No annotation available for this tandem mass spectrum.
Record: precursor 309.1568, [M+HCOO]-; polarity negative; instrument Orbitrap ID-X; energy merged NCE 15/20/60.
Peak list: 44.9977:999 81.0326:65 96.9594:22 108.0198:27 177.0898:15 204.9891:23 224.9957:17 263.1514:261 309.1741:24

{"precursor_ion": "C14H21N4O4-", "formula": "C13H20N4O2", "groups": "amide; pyrazole", "smiles": "CN(C)C(=O)Cn1cc(NC(=O)C2CC2(C)C)cn1"}
